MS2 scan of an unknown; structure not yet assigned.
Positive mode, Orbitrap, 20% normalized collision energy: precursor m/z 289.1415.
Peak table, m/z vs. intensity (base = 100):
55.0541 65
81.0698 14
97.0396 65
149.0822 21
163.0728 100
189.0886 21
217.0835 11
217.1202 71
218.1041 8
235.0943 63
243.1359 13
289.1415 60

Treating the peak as [M+H]+ leaves a neutral of 289.1415 - 1.0073 = 288.1342 Da.
Within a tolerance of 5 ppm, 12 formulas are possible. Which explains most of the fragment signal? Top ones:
C15H19F3O2 +1.8 ppm, 55%
C13H16N6O2 +2.6 ppm, 100%
C13H24N2OS2 +4.2 ppm, 50%
Assigning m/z 149.0822 as C7H9N4+ works for C13H16N6O2; the same peak has no subformula in C15H19F3O2.
Consensus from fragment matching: C13H16N6O2 (+2.6 ppm error, RDBE 9).
So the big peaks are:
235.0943 C9H11N6O2+, loss of C4H6
217.1202 C10H13N6+, loss of C3H4O2
189.0886 C8H9N6+, loss of C5H8O2
163.0728 C6H7N6+, loss of C7H10O2
55.0541 C4H7+, loss of C9H10N6O2
Structure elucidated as CC(OCC1CC1)C(=O)Nc1ncnn1-c1ncccn1; its formula is C13H16N6O2.
